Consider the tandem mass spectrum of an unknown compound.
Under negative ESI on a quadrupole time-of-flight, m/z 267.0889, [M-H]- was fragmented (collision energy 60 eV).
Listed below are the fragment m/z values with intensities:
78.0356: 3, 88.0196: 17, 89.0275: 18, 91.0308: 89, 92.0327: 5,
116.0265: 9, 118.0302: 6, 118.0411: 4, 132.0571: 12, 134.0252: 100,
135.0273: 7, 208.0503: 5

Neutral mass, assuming [M-H]-: 267.0889 + 1.0073 = 268.0962 Da.
Accurate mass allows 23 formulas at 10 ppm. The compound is C14H12N4O2 (+0.6 ppm, 11 rings plus double bonds).
Consistent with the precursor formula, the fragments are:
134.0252 C7H4NO2-, loss of C7H7N3
132.0571 C7H6N3-, loss of C7H5NO2
118.0411 C6H4N3-, loss of C8H7NO2
118.0302 C7H4NO-, loss of C7H7N3O
116.0265 C6H2N3-, loss of C8H9NO2
89.0275 C6H3N-, loss of C8H8N3O2
88.0196 C6H2N-, loss of C8H9N3O2
Substructures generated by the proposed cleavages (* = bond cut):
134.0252 *C(=O)Nc1ccccc1O
132.0571 *c1ccc2nnc(C)n2c1
118.0411 *c1ccc2nnc(*)n2c1
118.0302 *C(=O)Nc1ccccc1*
Solution: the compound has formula C14H12N4O2 and SMILES Cc1nnc2ccc(C(=O)Nc3ccccc3O)cn12.
